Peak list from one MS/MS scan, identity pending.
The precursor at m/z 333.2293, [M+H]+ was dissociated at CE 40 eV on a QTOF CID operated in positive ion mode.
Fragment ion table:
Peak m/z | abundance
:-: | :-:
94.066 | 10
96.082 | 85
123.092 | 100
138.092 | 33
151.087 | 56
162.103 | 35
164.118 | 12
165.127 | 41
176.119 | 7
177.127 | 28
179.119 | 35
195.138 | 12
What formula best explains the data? C18H28N4O2. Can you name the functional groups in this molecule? secondary amine, pyrazole. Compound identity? (2R,3S)-N-[(5-tert-butyl-1,3-oxazol-2-yl)methyl]-2-(1,3,5-trimethyl-1H-pyrazol-4-yl)oxolan-3-amine. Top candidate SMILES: Cc1nn(C)c(C)c1C1OCCC1NCc1ncc(C(C)(C)C)o1.
